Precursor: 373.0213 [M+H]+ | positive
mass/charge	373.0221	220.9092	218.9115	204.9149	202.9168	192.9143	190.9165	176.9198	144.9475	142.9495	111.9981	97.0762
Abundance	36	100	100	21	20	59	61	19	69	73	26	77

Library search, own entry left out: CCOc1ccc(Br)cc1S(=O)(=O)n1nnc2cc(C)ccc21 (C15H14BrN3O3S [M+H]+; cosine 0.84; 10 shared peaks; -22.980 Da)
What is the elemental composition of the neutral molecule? C14H17BrN2O3S
Precursor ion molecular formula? C14H18BrN2O3S+
Write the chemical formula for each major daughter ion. 218.9115 C6H4BrO2S+, 142.9495 C5H4Br+, 97.0762 C5H9N2+
Structure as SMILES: O=S(=O)(c1cc(Br)ccc1OCCC)n1nc(C)cc1C
Which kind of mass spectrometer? Bruker timsTOF Pro 2
Energy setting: 20/40/60 eV combined
Collision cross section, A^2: 170.1
